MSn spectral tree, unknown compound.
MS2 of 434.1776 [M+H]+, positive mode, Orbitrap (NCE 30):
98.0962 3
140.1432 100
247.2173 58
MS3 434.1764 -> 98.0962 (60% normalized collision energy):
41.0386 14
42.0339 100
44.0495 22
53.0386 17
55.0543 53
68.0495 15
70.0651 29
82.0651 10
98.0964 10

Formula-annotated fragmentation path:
C23H30Cl2N3O+ -(C17H18Cl2N2O)-> C6H12N+
FORMULA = C23H29Cl2N3O
SMILES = CCCCN1CCC(N(Cc2ccccc2)C(=O)Nc2ccc(Cl)c(Cl)c2)CC1
NAME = NAcM-OPT
